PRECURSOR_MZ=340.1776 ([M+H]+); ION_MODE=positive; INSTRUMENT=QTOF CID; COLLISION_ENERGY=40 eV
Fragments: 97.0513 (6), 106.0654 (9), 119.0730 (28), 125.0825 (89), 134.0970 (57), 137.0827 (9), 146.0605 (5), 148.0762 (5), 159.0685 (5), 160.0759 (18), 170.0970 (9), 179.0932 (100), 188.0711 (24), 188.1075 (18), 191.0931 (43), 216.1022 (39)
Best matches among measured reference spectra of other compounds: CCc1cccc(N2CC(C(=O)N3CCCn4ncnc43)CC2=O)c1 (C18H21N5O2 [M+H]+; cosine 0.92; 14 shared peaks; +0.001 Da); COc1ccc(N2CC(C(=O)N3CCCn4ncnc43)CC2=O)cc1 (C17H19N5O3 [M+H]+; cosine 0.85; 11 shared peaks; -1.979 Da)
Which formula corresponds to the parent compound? C18H21N5O2
Assign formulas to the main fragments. 179.0932 C8H11N4O+; 134.0970 C9H12N+; 125.0825 C5H9N4+
Top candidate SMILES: CCc1ccccc1N1CC(C(=O)N2CCCn3ncnc32)CC1=O
